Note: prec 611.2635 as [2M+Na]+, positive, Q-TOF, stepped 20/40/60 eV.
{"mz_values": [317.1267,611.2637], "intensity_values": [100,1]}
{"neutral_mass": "294.1368", "formula": "C18H18N2O2"}
